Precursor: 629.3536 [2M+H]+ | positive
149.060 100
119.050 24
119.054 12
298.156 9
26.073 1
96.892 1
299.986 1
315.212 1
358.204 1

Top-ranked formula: C17H22N4O2
For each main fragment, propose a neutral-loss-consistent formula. 298.156 C17H20N3O2+; 149.060 C9H9O2+; 119.050 C8H7O+
Best-matching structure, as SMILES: N1(C(=O)c2cc(CN)ccc2OC)CCc2c(ncn2CC)C1
MS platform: Bruker timsTOF Pro 2
Collision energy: 60 eV
Collision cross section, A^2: 248.2
